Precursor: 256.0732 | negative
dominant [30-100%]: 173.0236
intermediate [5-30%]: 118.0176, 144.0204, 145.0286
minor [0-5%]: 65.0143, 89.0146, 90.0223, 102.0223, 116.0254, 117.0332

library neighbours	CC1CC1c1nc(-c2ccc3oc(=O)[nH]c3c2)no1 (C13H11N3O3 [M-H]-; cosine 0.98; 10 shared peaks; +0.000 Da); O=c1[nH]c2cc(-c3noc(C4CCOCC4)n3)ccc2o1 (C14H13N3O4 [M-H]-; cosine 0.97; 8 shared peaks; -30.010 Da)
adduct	[M-H]-
formula	C13H11N3O3
name	5-(5-cyclobutyl-1,2,4-oxadiazol-3-yl)-2,3-dihydro-1,3-benzoxazol-2-one
smiles	O=c1[nH]c2cc(-c3noc(C4CCC4)n3)ccc2o1
instrument	Bruker timsTOF Pro 2
collision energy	40 eV
ccs	164.5
